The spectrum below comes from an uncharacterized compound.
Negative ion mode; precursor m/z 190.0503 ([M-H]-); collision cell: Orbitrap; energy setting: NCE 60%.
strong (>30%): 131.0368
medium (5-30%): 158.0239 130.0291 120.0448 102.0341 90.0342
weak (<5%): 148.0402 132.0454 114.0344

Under [M-H]-, neutral M equals 190.0503 + 1.0073 = 191.0576 Da.
4 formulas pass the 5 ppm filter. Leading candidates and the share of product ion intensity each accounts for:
C5H10ClN5O +1.0 ppm, 72%
C8H11F2NS -2.4 ppm, 4%
C5H9F4NO2 +3.3 ppm, 0%
C10H9NO3 -3.5 ppm, 100%
The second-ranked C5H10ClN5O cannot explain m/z 102.0341, whereas C10H9NO3 assigns it as C7H4N-.
On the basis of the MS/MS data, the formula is C10H9NO3 (-3.5 ppm; 7 rings and double bonds).
MS2 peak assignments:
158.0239 C9H4NO2-, loss of methanol (CH4O)
148.0402 C8H6NO2-, loss of C2H2O
131.0368 C8H5NO-, loss of C2H3O2
130.0291 C8H4NO-, loss of C2H4O2
102.0341 C7H4N-, loss of C3H4O3
Assign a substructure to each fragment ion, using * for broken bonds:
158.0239 *C(=O)c1c[nH]c2ccc(O)cc12
131.0368 *c1c[nH]c2ccc(O)cc12
130.0291 *c1c[nH]c2ccc(O)cc12
To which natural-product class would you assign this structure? Alkaloids; Tryptophan alkaloids; Simple indole alkaloids
Anyone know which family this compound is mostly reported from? Thorectidae
Identity: Methyl 5-hydroxy-1H-indole-3-carboxylate, C10H9NO3, structure COC(=O)c1c[nH]c2ccc(O)cc12.
